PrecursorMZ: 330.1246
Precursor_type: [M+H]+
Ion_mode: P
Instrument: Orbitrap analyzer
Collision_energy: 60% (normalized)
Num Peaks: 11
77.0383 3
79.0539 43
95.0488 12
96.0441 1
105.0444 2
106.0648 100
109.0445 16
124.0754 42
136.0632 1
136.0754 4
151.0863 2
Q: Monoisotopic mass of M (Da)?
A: 329.1176
Q: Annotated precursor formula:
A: C17H17FN3O3+
Q: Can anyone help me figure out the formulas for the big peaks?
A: 136.0754 C8H10NO+, 124.0754 C7H10NO+, 109.0445 C7H6F+, 106.0648 C7H8N+, 79.0539 C6H7+
Q: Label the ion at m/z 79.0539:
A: C6H7+
Q: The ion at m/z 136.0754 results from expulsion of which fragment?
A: C9H7FN2O2
Q: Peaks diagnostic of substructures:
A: 109.0445 = fluorobenzyl, 77.0383 = phenyl
Q: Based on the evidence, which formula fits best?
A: C17H16FN3O3
Q: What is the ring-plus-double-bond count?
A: 11
Q: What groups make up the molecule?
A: methoxy, benzene ring, pyridine, aryl fluoride
Q: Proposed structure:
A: COc1ccc(C)nc1Cn1c(Cc2ccc(F)cc2)noc1=O
